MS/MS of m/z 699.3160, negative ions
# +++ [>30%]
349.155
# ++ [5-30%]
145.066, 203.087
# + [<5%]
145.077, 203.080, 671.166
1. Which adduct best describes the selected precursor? [2M-H]-
2. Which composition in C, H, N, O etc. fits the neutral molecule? C21H22N2O3
3. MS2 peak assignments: 349.155 C21H21N2O3-, 145.077 C9H9N2-, 145.066 C10H9O-
4. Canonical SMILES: CN1C(=O)CCc2cc(C(=O)NC3CCCc4c(O)cccc43)ccc21
5. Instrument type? Bruker timsTOF Pro 2
6. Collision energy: stepped 20/40/60 eV
7. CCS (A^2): 254.1
